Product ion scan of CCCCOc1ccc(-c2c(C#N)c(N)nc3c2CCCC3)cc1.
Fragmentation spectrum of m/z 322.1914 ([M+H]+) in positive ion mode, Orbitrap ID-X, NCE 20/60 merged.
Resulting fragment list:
322.1912 = 100, 266.1288 = 50, 238.0974 = 12, 265.1210 = 4, 221.0709 = 4, 238.1334 = 2, 91.0538 = 2, 236.1182 = 2, 209.0946 = 2, 237.1260 = 2
